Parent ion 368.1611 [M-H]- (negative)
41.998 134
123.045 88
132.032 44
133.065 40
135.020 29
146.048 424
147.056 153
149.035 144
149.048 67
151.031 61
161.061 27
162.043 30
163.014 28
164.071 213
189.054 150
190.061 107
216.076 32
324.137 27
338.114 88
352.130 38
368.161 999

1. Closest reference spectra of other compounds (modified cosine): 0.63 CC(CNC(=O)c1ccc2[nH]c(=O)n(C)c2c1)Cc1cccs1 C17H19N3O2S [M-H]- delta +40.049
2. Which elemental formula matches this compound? C20H23N3O4
3. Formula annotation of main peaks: 190.061 C9H8N3O2-; 189.054 C9H7N3O2-; 147.056 C8H7N2O-; 146.048 C8H6N2O-; 41.998 CNO-
4. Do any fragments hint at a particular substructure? 41.998 = cyanate
5. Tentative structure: COc1cc(C)c(C(C)NC(=O)c2ccc3[nH]c(=O)n(C)c3c2)cc1OC
6. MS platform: Orbitrap ID-X
7. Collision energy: NCE 20/45/60 merged
